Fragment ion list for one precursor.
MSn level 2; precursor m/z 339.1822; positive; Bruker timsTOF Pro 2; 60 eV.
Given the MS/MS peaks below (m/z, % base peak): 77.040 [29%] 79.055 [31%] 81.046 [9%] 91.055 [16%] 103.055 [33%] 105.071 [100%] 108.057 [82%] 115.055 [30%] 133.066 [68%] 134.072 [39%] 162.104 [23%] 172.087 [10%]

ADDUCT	[M+H]+
NEUTRAL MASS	338.1743
PRECURSOR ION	C19H23N4O2+
FRAGMENTS	134.072 C7H8N3+, 133.066 C9H9O+, 115.055 C9H7+, 108.057 C5H6N3+, 105.071 C8H9+, 103.055 C8H7+, 79.055 C6H7+, 77.040 C6H5+
DIAGNOSTIC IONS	91.055 = benzyl/tropylium; 77.040 = phenyl
FORMULA	C19H22N4O2
RDBE	11
GROUPS	amide; alcohol; aniline nitrogen; benzene ring; piperidine
SMILES	C1CC(C(=O)NC2c3ccccc3CC2O)CCN1c1cnccn1
NAME	N-(2-hydroxy-2,3-dihydro-1H-inden-1-yl)-1-(pyrazin-2-yl)piperidine-4-carboxamide
